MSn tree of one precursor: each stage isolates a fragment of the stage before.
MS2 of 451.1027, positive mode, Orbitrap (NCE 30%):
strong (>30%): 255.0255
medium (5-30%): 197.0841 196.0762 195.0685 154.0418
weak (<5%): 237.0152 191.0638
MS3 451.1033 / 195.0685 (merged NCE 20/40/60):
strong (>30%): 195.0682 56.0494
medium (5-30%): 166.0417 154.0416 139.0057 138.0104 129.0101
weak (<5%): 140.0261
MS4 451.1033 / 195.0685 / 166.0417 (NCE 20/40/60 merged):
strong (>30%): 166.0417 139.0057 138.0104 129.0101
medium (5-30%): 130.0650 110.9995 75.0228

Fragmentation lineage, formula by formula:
C20H24ClN4O2S2+, minus C10H12N2O2S2 gives C10H12ClN2+, minus CH3N gives C9H9ClN+
1. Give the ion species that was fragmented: [M+H]+
2. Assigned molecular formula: C20H23ClN4O2S2
3. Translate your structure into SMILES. Cc1cc(-c2c(C)sc(C)c2S(=O)(=O)N2CCN(c3cccc(Cl)c3)CC2)n[nH]1
4. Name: 1-(3-CHLOROPHENYL)-4-{[2,5-DIMETHYL-4-(3-METHYL-1H-PYRAZOL-5-YL)THIOPHEN-3-YL]SULFONYL}PIPERAZINE
